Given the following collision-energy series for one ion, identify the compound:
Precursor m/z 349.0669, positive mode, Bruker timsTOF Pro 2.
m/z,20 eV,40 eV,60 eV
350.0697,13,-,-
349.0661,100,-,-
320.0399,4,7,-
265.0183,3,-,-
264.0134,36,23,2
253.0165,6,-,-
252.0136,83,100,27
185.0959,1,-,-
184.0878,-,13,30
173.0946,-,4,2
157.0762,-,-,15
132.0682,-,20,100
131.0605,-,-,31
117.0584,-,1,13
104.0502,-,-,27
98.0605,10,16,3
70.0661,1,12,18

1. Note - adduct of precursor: [M+H]+
2. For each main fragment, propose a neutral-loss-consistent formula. 264.0134 C11H11BrN3+, 252.0136 C10H11BrN3+, 184.0878 C11H10N3+, 157.0762 C10H9N2+, 98.0605 C5H8NO+, 70.0661 C4H8N+
3. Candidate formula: C15H17BrN4O
4. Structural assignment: Cc1cc(NC(=O)C2CCNC2)n(-c2cccc(Br)c2)n1
